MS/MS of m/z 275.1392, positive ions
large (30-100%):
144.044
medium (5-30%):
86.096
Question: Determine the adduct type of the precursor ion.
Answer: [M+H]+
Question: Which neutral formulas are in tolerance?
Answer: C15H18N2O3 (+0.7 ppm), C8H18N8OS (-1.8 ppm), C9H19N6O2P (+4.4 ppm); 10 CHNOPSFCl formulas within 5 ppm
Question: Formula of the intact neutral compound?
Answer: C15H18N2O3
Question: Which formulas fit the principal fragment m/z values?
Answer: 144.044 C9H6NO+; 86.096 C5H12N+
Question: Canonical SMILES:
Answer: CCCCC(NC(=O)c1cc2ccccc2[nH]1)C(=O)O
Question: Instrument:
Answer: Orbitrap ID-X
Question: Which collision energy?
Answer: NCE 30
